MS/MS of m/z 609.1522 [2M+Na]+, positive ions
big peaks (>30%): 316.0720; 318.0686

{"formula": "C15H16ClNO3", "instrument": "Bruker timsTOF Pro 2", "collision_energy": "stepped 20/40/60 eV", "ccs": "245.6"}
